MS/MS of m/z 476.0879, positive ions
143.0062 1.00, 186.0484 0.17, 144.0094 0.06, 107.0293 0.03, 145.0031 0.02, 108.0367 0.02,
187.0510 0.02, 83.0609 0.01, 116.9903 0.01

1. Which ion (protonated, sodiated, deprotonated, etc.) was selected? [M+H]+
2. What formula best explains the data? C19H23ClFN3O4S2
3. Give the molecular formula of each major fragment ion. 186.0484 C9H10ClFN+; 143.0062 C7H5ClF+; 107.0293 C7H4F+
4. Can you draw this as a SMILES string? CN(C)S(=O)(=O)c1cccc(S(=O)(=O)N2CCN(Cc3c(F)cccc3Cl)CC2)c1
5. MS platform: Bruker timsTOF Pro 2
6. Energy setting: 60 eV
7. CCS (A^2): 203.8
